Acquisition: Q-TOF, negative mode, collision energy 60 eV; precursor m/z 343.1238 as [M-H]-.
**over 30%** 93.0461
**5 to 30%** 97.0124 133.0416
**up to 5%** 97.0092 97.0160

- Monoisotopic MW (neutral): 344.1307
- Which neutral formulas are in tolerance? C17H20N4O2S (+1.1 ppm), C14H21FN4O3S (-2.2 ppm), C17H17FN4O3 (+7.6 ppm); 71 CHNOPSFCl formulas within 10 ppm
- Formula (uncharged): C17H20N4O2S
- Give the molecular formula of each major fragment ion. 133.0416 C7H5N2O-, 97.0124 C5H5S-, 93.0461 C5H5N2-
- From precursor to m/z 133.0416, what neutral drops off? C10H14N2OS
- Which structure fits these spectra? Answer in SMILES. Cc1ccc(C(=O)N2CCN(CC(=O)Nc3ccncc3)CC2)s1
- Which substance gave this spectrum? 2-[4-(5-methylthiophene-2-carbonyl)piperazin-1-yl]-N-(pyridin-4-yl)acetamide
